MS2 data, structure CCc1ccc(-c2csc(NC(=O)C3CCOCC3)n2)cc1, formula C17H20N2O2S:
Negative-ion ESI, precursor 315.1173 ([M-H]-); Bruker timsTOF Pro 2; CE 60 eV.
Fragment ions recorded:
strong (>30%): 153.0669
medium (5-30%): 70.9840 161.0430 201.0494 202.0567
weak (<5%): 68.0018 146.0199 186.0249 187.0323
Ion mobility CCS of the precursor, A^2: 186.2
